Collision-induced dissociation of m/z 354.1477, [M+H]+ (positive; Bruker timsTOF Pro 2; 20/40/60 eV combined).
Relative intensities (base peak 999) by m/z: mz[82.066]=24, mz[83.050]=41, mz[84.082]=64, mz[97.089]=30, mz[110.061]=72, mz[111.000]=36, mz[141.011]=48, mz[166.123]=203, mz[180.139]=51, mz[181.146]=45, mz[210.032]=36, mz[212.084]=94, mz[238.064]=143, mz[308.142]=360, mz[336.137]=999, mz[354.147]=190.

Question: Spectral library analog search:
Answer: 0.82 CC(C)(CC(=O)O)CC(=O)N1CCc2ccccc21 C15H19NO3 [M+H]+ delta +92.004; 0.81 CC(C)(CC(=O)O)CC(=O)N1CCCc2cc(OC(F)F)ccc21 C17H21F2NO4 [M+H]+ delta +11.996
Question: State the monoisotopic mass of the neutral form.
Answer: 353.1394
Question: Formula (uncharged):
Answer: C18H24ClNO4
Question: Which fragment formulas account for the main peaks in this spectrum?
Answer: 336.137 C18H23ClNO3+; 308.142 C17H23ClNO2+; 238.064 C12H13ClNO2+; 212.084 C11H15ClNO+; 180.139 C11H18NO+; 166.123 C10H16NO+; 110.061 C6H8NO+; 84.082 C5H10N+
Question: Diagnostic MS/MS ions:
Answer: 84.082 = tetrahydropyridinium (piperidine type)
Question: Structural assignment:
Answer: CC(C)(CC(=O)O)CC(=O)N1CCC(Oc2ccccc2Cl)CC1
Question: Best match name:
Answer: 5-[4-(2-chlorophenoxy)piperidin-1-yl]-3,3-dimethyl-5-oxopentanoic acid
